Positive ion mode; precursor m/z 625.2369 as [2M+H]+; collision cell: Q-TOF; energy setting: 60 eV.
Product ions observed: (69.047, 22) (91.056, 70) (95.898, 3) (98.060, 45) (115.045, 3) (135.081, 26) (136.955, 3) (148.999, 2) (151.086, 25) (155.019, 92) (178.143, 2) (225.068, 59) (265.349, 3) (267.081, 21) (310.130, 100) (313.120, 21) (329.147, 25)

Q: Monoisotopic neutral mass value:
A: 312.1144
Q: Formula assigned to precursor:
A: C28H41N4O8S2+
Q: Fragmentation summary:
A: 225.068 C10H13N2O2S+, 135.081 C9H11O+, 98.060 C5H8NO+, 69.047 C3H5N2+
Q: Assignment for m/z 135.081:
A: C9H11O+
Q: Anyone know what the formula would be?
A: C14H20N2O4S
Q: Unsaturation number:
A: 6
Q: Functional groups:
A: lactam; sulfonamide; benzene ring
Q: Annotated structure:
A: N(C1CC(=O)N(C)C1)S(=O)(=O)c1cccc(COCC)c1
Q: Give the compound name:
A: 3-(ethoxymethyl)-N-(1-methyl-5-oxopyrrolidin-3-yl)benzene-1-sulfonamide
